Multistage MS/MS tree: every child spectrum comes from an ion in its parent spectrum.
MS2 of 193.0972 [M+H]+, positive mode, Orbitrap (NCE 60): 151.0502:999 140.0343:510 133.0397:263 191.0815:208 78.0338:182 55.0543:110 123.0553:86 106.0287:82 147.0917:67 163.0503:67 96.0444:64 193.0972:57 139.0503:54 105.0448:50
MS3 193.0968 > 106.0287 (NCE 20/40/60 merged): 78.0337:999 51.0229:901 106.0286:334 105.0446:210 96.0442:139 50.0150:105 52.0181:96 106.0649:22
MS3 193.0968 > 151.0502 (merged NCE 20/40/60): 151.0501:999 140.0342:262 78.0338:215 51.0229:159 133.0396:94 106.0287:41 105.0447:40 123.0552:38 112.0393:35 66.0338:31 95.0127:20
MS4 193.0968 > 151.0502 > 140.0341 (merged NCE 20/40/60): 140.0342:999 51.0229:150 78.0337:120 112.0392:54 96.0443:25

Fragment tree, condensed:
C10H13N2O2+ -(C4H9NO)-> C6H4NO+
C10H13N2O2+ -(C3H6)-> C7H7N2O2+
- Neutral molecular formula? C10H12N2O2
- Any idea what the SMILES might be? O=C(O)c1ccc(N2CCCC2)nc1
